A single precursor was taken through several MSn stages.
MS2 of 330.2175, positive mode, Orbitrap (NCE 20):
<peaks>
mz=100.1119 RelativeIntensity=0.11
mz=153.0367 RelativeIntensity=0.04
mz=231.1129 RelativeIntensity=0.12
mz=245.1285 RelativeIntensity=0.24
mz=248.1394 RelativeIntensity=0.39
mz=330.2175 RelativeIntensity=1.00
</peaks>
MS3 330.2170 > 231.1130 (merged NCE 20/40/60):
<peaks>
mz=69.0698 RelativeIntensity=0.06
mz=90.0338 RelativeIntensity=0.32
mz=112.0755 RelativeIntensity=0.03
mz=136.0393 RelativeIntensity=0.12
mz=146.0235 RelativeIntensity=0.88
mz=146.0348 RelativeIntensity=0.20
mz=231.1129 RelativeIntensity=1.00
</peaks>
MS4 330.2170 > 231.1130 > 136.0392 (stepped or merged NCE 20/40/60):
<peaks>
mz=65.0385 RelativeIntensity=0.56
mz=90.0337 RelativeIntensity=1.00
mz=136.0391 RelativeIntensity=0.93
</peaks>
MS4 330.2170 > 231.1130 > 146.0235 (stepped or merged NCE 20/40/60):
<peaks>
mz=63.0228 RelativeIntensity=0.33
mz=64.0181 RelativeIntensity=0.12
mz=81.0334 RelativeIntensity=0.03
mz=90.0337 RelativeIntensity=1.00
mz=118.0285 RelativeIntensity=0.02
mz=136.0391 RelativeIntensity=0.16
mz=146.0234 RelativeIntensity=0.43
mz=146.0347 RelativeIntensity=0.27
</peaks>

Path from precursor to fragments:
C19H28N3O2+ -(C6H13N)-> C13H15N2O2+ -(C5H11N)-> C8H4NO2+
Fragmented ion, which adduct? [M+H]+
Molecular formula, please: C19H27N3O2
Translate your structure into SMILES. O=C(Nc1cccc(C(=O)N2CCCCC2)c1)NC1CCCCC1
